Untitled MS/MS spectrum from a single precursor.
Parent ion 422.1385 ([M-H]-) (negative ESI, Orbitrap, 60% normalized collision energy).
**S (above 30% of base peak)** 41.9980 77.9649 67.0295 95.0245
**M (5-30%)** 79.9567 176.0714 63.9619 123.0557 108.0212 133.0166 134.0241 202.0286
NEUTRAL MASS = 423.1464
FORMULA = C19H25N3O6S
RDBE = 9
SMILES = CCCOc1ccc(C(=O)NS(=O)(=O)c2cnn3c2OCCC3)c(OCCC)c1
